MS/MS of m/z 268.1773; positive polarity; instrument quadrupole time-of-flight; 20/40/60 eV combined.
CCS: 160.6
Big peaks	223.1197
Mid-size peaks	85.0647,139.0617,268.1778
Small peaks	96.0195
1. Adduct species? [M+H]+
2. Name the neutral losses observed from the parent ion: C2H7N (dimethylamine or ethylamine) to 223.1197
3. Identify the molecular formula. C12H21N5O2
4. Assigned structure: CN(C)CCN(CC1CCCO1)C(=O)c1c[nH]nn1
